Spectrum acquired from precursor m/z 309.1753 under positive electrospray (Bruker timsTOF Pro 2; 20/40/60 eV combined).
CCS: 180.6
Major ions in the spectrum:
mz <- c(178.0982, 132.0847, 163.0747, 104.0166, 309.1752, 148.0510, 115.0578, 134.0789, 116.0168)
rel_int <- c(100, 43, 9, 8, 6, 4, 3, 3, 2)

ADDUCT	[M+H]+
FORMULA	C15H24N4OS
SMILES	c1cc(NC(=O)N2CCSCCC2C)nnc1C(C)(C)C
